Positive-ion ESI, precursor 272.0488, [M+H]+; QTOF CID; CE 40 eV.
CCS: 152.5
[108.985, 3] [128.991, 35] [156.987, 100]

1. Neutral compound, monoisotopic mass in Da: 271.0411
2. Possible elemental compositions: C7H8F3N3O5 (-0.3 ppm), C12H11ClFNO3 (+1.4 ppm), C9H12ClF2NO4 (-2.8 ppm), C8H4F3N7O (-5.2 ppm); 32 CHNOPSFCl formulas within 10 ppm
3. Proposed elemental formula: C12H11ClFNO3
4. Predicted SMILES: Clc1c(F)cccc1C(=O)N1CCCC1C(=O)O
